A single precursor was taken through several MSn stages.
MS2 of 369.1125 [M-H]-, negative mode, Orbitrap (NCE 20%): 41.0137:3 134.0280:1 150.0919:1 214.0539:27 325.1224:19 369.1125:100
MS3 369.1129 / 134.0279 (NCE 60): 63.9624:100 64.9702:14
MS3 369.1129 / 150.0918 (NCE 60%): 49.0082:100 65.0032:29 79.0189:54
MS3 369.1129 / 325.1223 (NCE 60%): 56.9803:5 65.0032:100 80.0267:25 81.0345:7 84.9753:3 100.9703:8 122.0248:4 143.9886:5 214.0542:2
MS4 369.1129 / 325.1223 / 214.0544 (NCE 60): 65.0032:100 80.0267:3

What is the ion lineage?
C16H21N2O6S-, minus C12H13NO4 gives C4H8NO2S-
C16H21N2O6S-, minus C7H9NO5S gives C9H12NO-
C16H21N2O6S-, minus CO2 gives C15H21N2O4S-, minus C6H9NO gives C9H12NO3S-
{"formula": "C16H22N2O6S", "smiles": "Cc1oc(C(=O)N2CCCC(C(=O)O)C2)cc1S(=O)(=O)N1CCCC1"}
